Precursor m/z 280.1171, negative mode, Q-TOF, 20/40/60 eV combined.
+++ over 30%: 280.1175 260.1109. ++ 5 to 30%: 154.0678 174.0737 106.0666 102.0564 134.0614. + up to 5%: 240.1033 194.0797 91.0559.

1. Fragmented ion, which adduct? [M-H]-
2. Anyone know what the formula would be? C12H18F3NO3
3. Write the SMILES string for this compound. CC(CNC(=O)C1CCCCC1C(F)(F)F)C(=O)O
